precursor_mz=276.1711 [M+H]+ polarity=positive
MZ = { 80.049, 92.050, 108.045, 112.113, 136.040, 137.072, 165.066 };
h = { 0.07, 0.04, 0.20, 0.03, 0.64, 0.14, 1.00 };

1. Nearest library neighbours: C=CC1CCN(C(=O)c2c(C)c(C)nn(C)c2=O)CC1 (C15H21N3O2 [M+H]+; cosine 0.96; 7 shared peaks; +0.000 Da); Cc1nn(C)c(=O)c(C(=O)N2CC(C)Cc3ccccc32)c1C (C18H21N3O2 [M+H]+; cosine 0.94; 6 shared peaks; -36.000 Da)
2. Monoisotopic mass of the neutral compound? 275.1634
3. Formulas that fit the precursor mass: C15H21N3O2 (+1.6 ppm), C13H26NO3P (-4.4 ppm), C10H22ClN7 (+4.7 ppm), C14H26ClNO2 (-5.0 ppm), C8H18FN9O (+7.2 ppm); 8 CHNOPSFCl formulas within 10 ppm
4. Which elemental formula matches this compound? C15H21N3O2
5. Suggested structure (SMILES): Cc1nn(C)c(=O)c(C(=O)N2CC3CCCC3C2)c1C
6. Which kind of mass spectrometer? Bruker timsTOF Pro 2
7. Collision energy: 40 eV
8. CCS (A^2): 163.1
